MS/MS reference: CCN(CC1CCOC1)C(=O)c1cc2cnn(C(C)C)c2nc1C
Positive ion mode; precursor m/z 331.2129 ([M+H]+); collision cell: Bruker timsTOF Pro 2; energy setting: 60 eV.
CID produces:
# 30-100%
160.0509,132.0561,105.0450
# 5-30%
162.0666,78.0338
# 0-5%
134.0716,108.0554,77.0383
Ion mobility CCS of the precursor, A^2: 180.8
